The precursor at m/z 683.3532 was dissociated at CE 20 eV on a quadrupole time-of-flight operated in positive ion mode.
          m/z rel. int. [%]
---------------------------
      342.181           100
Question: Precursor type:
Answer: [2M+H]+
Question: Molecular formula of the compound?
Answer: C19H23N3O3
Question: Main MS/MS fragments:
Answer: 342.181 C19H24N3O3+
